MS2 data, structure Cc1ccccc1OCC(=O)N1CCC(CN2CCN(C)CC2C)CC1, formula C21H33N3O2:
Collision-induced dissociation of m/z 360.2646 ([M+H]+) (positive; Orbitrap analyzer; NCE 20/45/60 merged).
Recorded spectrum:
major: 98.0962 [C6H12N+]	121.0646 [C8H9O+]	218.1540 [C14H20NO+]	360.2644 [C21H34N3O2+] | moderate: 58.0649 [C3H8N+]	70.0648 [C4H8N+]	84.0805 [C5H10N+]	91.0539 [C7H7+]	93.0696 [C7H9+]	109.0645 [C7H9O+]	112.0992 [C6H12N2+]	127.1228 [C7H15N2+]	246.1487 [C15H20NO2+] | minor: 72.0805 [C4H10N+]	82.0648 [C5H8N+]	96.0805 [C6H10N+]	110.0962 [C7H12N+]	111.1041 [C7H13N+]	119.0601 [C7H7N2+]
